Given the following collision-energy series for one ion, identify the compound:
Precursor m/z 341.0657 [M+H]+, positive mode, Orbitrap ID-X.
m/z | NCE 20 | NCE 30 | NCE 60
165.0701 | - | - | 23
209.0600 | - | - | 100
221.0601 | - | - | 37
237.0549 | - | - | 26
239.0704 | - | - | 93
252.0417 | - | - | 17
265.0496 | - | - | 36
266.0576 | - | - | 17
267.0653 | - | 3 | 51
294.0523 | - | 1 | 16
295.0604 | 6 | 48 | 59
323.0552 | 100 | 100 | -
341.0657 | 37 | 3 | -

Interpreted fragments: 323.0552 C18H11O6+, 295.0604 C17H11O5+, 294.0523 C17H10O5+, 267.0653 C16H11O4+, 266.0576 C16H10O4+, 265.0496 C16H9O4+, 252.0417 C15H8O4+, 239.0704 C15H11O3+. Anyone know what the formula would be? C18H12O7. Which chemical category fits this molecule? Benzopyrans / 1-benzopyrans. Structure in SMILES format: COc1c2c(cc3oc4cccc(O)c4c(=O)c13)OC1OC=CC21O. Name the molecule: Austocystin I.
